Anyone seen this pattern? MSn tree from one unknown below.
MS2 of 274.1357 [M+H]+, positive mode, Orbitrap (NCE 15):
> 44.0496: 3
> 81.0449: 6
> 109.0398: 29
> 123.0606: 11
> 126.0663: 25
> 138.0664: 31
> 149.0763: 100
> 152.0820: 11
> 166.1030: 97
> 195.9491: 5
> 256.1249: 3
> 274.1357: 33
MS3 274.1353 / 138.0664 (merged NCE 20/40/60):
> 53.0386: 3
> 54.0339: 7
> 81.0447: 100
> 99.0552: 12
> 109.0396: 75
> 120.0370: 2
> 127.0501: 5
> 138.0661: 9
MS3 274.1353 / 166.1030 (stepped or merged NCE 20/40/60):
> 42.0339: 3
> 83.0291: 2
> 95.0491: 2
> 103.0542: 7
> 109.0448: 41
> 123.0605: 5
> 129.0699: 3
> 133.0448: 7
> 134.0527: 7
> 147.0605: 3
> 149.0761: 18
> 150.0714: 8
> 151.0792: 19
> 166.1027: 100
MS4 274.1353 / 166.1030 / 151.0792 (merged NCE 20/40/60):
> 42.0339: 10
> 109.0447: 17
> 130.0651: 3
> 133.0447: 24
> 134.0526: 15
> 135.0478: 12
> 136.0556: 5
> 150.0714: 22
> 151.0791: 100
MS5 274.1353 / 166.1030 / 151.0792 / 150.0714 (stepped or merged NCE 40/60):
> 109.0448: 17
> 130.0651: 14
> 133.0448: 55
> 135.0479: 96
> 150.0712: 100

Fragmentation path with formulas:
C15H17FN3O+, minus C9H9F gives C6H8N3O+
C15H17FN3O+, minus C5H4N2O gives C10H13FN+, minus CH3 gives C9H10FN+, minus H gives C9H9FN+
{"formula": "C15H16FN3O", "smiles": "CC1(c2ccc(F)cc2)CC1NC(=O)Cc1ccn[nH]1", "name": "N-[2-(4-fluorophenyl)-2-methylcyclopropyl]-2-(1H-pyrazol-5-yl)acetamide"}
